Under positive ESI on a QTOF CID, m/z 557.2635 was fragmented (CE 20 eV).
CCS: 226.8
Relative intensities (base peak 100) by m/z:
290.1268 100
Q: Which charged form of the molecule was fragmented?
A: [2M+Na]+
Q: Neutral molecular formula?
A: C16H17N3O
Q: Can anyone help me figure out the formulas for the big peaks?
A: 290.1268 C16H17N3NaO+
